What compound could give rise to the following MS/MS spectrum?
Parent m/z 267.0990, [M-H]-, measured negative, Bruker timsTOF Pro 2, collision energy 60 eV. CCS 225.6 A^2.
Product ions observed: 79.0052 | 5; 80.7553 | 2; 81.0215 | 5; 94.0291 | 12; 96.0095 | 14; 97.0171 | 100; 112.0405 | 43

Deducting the [M-H]- adduct from the precursor gives 267.0990 + 1.0073 = 268.1063 Da.
Candidates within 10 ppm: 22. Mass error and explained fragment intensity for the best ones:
C12H16N2O5 +1.3 ppm, 99%
C10H18F2N2O2S +2.1 ppm, 99%
C13H12N6O -3.7 ppm, 99%
C10H13FN6O2 -7.9 ppm, 99%
C11H17N4O2P -9.8 ppm, 99%
Fragments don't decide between C12H16N2O5 and C13H12N6O here. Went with C12H16N2O5 (+1.3 ppm, RDBE 6).
Interpretation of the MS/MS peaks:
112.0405 C5H6NO2-, loss of C7H9NO3
97.0171 C4H3NO2-, loss of C8H12NO3
96.0095 C4H2NO2-, loss of C8H13NO3
94.0291 C5H4NO-, loss of C7H11NO4
Bond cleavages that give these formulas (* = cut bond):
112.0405 *c1cc(COC)on1
97.0171 *OCc1cc(*)no1
Solution: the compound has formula C12H16N2O5 and SMILES COCc1cc(C(=O)N(C2CC2)C(C)C(=O)O)no1.
